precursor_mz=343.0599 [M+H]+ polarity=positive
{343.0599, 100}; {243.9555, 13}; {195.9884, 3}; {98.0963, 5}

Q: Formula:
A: C14H18N2O2S3
Q: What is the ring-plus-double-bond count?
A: 7
Q: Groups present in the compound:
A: sulfonamide, piperidine, thiophene, thiazole
Q: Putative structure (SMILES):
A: Cc1nc(-c2ccc(S(=O)(=O)N3CCC(C)CC3)s2)cs1
Q: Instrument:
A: Orbitrap ID-X
Q: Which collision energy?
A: NCE 20
